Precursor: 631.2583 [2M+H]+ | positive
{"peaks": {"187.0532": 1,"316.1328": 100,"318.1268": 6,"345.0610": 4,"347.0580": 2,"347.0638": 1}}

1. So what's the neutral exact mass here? 315.1253
2. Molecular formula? C13H21N3O4S
3. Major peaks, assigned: 316.1328 C13H22N3O4S+
4. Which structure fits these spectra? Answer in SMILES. CCn1nc(C)c(S(=O)(=O)N2CCC(C(=O)O)CC2)c1C
5. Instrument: Bruker timsTOF Pro 2
6. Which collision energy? 20 eV
7. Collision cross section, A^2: 237.8
